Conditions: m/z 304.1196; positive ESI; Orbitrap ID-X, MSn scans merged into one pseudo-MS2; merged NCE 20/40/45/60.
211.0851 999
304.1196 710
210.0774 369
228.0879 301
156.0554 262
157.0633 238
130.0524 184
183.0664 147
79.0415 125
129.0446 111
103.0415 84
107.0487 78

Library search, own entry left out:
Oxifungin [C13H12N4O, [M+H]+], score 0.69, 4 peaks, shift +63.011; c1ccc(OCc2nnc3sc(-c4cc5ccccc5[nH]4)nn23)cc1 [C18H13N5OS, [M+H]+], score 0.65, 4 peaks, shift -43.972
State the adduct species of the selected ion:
[M+H]+
Which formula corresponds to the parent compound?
C17H13N5O
Formula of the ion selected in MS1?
C17H14N5O+
Total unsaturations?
14
Structure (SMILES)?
c1ccc(OCc2nc3nccc(-c4cccnc4)n3n2)cc1
